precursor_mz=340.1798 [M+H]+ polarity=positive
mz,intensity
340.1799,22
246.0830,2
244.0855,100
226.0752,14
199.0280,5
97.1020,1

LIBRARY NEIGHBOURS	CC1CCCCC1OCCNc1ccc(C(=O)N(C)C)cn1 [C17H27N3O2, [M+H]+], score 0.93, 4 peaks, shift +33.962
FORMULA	C17H26ClN3O2
FRAGMENTS	244.0855 C10H15ClN3O2+; 226.0752 C10H13ClN3O+; 199.0280 C8H8ClN2O2+
GROUPS	amide, pyridine, aryl chloride
SMILES	CN(C)C(=O)c1cnc(NCCOC2CCCCCC2)c(Cl)c1
INSTRUMENT	Bruker timsTOF Pro 2
COLLISION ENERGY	20 eV
CCS	184.3
